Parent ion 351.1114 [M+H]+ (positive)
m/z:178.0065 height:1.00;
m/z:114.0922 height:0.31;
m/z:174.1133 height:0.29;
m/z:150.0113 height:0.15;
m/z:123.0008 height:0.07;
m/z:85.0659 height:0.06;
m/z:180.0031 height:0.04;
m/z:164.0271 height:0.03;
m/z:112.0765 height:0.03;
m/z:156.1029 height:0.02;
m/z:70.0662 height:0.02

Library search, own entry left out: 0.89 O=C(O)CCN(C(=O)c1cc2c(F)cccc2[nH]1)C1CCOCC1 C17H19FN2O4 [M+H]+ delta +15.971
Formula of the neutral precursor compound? C17H19ClN2O4
2D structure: O=C(O)CCN(CC1CCCO1)C(=O)c1cc2ccc(Cl)cc2[nH]1
Instrument: Bruker timsTOF Pro 2
Collision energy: 40 eV
CCS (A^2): 183.7
